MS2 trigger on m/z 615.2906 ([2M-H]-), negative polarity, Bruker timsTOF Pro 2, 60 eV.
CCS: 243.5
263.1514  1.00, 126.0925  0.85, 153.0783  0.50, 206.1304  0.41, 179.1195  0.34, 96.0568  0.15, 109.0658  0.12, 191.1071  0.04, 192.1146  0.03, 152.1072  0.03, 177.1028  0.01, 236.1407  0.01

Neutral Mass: 308.1485
Formula: C14H20N4O4
Name: 2-cyclopentyl-2-({1-[(methylcarbamoyl)methyl]-1H-pyrazol-4-yl}carbamoyl)acetic acid
Smiles: CNC(=O)Cn1cc(NC(=O)C(C(=O)O)C2CCCC2)cn1
